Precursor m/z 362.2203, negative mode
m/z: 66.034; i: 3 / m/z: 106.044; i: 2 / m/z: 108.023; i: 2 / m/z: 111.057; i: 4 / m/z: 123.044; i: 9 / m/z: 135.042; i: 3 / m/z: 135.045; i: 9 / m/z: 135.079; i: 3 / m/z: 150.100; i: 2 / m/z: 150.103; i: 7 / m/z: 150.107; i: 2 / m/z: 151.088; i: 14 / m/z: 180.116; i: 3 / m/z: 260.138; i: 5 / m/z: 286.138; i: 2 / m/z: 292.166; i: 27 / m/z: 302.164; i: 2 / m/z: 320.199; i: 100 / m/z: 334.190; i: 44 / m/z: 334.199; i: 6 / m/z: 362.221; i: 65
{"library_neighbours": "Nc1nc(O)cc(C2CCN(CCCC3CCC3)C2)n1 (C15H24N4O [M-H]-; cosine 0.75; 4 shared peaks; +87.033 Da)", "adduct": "[M-H]-", "formula": "C18H29N5O3", "fragments": "334.199 C17H26N4O3-; 334.190 C16H24N5O3-; 150.103 C8H12N3-; 135.045 C8H7O2-; 123.044 C7H7O2-", "smiles": "COCCC1(C(=O)N2CCC(N(C)Cc3cc(=O)[nH]c(N)n3)C2)CCC1", "instrument": "Bruker timsTOF Pro 2", "collision_energy": "40 eV", "ccs": "186.7"}
